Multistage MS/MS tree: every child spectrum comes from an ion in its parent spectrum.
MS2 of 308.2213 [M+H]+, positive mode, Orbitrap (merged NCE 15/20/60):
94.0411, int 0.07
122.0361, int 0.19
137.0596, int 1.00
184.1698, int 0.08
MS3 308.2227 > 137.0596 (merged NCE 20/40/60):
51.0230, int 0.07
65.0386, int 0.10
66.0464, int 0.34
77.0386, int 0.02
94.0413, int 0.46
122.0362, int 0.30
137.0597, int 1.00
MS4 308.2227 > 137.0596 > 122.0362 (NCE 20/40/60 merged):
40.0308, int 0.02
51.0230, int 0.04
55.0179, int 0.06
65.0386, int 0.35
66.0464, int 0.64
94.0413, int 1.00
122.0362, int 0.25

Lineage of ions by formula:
C18H30NO3+ -(C10H21NO)-> C8H9O2+ -(CH3)-> C7H6O2+
1. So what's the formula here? C18H29NO3
2. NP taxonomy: Alkaloids > Pseudoalkaloids > Capsaicins and Capsaicinoids
3. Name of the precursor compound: Dihydrocapsaicin
4. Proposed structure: COc1cc(CNC(=O)CCCCCCC(C)C)ccc1O
